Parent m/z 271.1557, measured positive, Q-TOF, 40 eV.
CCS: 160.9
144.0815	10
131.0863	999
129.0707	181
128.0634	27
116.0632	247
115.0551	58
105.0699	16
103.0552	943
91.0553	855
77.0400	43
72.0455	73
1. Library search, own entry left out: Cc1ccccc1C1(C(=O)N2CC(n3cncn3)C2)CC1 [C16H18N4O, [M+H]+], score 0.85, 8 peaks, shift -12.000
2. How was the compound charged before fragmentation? [M+H]+
3. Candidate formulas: C15H18N4O (+1.3 ppm), C12H19FN4O2 (-2.9 ppm), C9H23ClN4O3 (+9.5 ppm); 16 CHNOPSFCl formulas within 10 ppm
4. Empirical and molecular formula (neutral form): C15H18N4O
5. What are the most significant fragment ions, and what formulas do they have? 131.0863 C10H11+; 103.0552 C8H7+; 91.0553 C7H7+
6. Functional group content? amide, benzene ring
7. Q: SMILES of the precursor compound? O=C(CCn1ccnn1)NCC1(c2ccccc2)CC1
